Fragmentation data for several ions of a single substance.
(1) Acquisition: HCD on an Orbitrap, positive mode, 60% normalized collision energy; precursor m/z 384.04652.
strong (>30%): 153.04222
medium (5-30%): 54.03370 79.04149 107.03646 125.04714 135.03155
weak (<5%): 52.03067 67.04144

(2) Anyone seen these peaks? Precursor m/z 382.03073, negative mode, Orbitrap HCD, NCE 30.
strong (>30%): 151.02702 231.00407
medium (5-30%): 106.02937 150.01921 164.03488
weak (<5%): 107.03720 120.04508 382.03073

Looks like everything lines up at 383.0392 from 384.04652 as [M+H]+, 383.0380 from 382.03073 as [M-H]- neutral.
{"formula": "C15H8F7NO3", "fragments": "from the [M-H]- precursor, 231.00407 C8H2F7-; 164.03488 C8H6NO3-; 151.02702 C7H5NO3-; 150.01921 C7H4NO3-; 106.02937 C6H4NO-", "smiles": "O=C(O)c1cc(NCc2c(F)c(F)c(C(F)(F)F)c(F)c2F)ccc1O", "name": "Nelonemdaz"}
